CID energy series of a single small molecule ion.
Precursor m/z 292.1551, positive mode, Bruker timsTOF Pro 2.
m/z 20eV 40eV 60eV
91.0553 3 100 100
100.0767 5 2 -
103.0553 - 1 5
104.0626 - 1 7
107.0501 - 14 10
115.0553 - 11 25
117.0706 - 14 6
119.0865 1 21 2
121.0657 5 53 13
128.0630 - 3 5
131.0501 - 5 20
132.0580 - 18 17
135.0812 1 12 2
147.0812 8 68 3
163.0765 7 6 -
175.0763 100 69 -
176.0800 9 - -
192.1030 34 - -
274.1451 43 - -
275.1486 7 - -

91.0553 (C7H7+) becomes the base peak at high energy, while 175.0763 (C11H11O2+) holds that role at low energy.
Ionized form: [M+H]+. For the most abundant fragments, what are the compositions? 274.1451 C16H20NO3+, 192.1030 C11H14NO2+, 175.0763 C11H11O2+, 147.0812 C10H11O+, 135.0812 C9H11O+, 132.0580 C9H8O+, 131.0501 C9H7O+, 121.0657 C8H9O+. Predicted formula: C16H21NO4. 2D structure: COc1ccccc1CC(CNC(=O)C1CCC1)C(=O)O.
